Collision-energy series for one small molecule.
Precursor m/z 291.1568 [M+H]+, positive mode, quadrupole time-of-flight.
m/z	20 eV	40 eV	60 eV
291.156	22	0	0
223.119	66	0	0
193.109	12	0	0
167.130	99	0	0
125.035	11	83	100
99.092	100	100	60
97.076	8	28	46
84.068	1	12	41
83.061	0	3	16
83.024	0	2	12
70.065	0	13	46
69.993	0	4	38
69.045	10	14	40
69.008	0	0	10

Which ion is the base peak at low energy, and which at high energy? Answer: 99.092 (C5H11N2+) and 125.035 (C5H5N2O2+), respectively.
1. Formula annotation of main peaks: 223.119 C10H15N4O2+, 193.109 C9H13N4O+, 167.130 C8H15N4+, 125.035 C5H5N2O2+, 99.092 C5H11N2+, 97.076 C5H9N2+, 84.068 C4H8N2+, 83.061 C4H7N2+
2. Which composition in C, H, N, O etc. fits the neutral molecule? C13H18N6O2
3. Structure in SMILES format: Cc1cc(NC(=O)N2CCN(C)C(c3ncc[nH]3)C2)no1
